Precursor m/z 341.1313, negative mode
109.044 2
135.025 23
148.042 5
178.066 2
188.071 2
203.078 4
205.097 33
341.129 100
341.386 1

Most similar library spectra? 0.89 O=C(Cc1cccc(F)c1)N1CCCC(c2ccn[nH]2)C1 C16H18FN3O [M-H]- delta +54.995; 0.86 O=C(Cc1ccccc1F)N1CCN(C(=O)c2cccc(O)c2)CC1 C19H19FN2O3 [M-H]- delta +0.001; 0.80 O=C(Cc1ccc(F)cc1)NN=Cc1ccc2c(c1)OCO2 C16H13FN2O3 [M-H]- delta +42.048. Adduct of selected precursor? [M-H]-. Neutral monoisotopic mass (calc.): 342.1380. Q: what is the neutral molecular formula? C19H19FN2O3. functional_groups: amide; phenol; benzene ring; piperazine; aryl fluoride. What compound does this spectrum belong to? 2-(3-fluorophenyl)-1-[4-(3-hydroxybenzoyl)piperazin-1-yl]ethan-1-one. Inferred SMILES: O=C(Cc1cccc(F)c1)N1CCN(C(=O)c2cccc(O)c2)CC1. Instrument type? Bruker timsTOF Pro 2. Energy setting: 20/40/60 eV combined. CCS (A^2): 188.9.
